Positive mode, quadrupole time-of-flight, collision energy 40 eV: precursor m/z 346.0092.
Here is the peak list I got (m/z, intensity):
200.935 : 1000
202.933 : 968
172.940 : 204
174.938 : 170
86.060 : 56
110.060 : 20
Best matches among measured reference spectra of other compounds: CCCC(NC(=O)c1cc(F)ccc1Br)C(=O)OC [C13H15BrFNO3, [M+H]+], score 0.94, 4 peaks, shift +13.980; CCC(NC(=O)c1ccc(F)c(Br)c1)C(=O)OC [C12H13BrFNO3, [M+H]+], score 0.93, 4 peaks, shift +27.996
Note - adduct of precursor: [M+H]+
Elemental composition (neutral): C13H13BrFNO4
MS2 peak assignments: 200.935 C7H3BrFO+, 172.940 C6H3BrF+, 86.060 C4H8NO+
Ring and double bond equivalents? 7
Translate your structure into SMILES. O=C(O)CC1CN(C(=O)c2ccc(Br)c(F)c2)CCO1
